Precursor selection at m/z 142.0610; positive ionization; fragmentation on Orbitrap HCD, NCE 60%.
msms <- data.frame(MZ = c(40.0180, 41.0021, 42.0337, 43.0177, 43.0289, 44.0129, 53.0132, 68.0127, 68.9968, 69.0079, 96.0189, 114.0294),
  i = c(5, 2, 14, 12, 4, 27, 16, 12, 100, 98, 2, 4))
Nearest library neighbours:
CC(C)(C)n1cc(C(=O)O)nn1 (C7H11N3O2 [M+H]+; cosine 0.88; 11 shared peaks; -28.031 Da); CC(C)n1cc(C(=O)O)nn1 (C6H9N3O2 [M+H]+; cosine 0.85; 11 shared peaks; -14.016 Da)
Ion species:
[M+H]+
Molecule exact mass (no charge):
141.0538
From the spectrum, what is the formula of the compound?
C5H7N3O2
For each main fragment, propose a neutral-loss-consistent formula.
114.0294 C3H4N3O2+, 53.0132 C2HN2+
Which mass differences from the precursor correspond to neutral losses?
C2H4 (ethylene) to 114.0294
What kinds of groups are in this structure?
carboxylic acid
Chemical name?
1-ETHYL-1H-1,2,3-TRIAZOLE-5-CARBOXYLIC ACID
Give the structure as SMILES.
C(C)n1nncc1C(=O)O
